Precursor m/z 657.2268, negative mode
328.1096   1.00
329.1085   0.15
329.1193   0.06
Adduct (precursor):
[2M-H]-
Neutral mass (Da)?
329.1176
Composition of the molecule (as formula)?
C17H16FN3O3
Unsaturation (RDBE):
11
Instrument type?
Bruker timsTOF Pro 2
CE:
20 eV
Collision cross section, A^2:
254.2
